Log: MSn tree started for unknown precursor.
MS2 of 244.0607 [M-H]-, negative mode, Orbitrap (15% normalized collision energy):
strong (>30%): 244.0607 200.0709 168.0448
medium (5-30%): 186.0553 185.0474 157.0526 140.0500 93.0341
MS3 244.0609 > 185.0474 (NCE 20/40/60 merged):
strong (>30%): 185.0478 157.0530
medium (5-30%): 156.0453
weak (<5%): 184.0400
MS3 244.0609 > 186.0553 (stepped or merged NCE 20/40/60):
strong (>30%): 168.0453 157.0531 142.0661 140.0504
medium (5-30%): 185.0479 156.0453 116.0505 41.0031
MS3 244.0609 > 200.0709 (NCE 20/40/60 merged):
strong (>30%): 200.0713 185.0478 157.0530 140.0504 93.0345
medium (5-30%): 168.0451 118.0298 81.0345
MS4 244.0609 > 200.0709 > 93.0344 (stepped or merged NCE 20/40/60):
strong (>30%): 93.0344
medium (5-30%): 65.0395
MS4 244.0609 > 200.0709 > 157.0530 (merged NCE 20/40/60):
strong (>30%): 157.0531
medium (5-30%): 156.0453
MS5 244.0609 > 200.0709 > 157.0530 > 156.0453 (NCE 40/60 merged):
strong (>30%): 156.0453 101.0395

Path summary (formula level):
C13H10NO4- -(C2H3O2)-> C11H7NO2-
C13H10NO4- -(C2H2O2)-> C11H8NO2-
C13H10NO4- -(CO2)-> C12H10NO2- -(C6H5NO)-> C6H5O-
C13H10NO4- -(CO2)-> C12H10NO2- -(C2H3O)-> C10H7NO- -(H)-> C10H6NO-
FORMULA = C13H11NO4
SMILES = COc1ccccc1-n1cc(C(=O)O)ccc1=O
